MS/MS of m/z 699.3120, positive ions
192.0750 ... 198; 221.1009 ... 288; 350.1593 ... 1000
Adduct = [2M+H]+
Formula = C17H18F3N5
Smiles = CC(NCc1nnc2n1CCCC2C(F)(F)F)c1ccc(C#N)cc1
Instrument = Bruker timsTOF Pro 2
Collision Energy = 40 eV
Ccs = 238.3
